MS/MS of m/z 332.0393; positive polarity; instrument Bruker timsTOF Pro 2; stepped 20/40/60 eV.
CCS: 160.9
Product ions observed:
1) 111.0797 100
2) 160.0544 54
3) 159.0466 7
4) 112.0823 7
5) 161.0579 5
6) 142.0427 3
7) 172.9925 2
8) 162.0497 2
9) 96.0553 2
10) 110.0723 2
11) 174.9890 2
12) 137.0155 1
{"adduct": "[M+H]+", "formula": "C13H15Cl2N3OS", "smiles": "Cc1nnc(CS(=O)C(C)c2ccc(Cl)c(Cl)c2)n1C"}
